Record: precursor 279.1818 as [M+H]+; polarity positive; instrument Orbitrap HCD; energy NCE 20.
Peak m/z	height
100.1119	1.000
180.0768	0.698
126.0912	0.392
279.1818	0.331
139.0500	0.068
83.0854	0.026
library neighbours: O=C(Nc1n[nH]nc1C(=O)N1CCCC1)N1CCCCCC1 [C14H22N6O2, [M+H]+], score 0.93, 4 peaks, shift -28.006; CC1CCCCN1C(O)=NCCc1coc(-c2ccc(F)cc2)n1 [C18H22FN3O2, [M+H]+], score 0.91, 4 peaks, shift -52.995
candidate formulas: C14H22N4O2 (+0.9 ppm), C14H30OS2 (+2.6 ppm), C11H23FN4O3 (-3.2 ppm), C9H23ClN8 (+4.0 ppm)
formula: C14H22N4O2
fragments: 180.0768 C8H10N3O2+; 126.0912 C7H12NO+; 100.1119 C6H14N+
smiles: Cc1nnc(C2CC(NC(=O)N3CCCCCC3)C2)o1
